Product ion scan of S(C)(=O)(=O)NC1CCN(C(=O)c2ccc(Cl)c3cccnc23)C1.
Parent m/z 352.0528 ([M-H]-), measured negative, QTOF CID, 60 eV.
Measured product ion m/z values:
strong (>30%): 78.9739 78.9861 93.9975
medium (5-30%): 63.9627 77.9773 134.0277 134.0334 162.0093
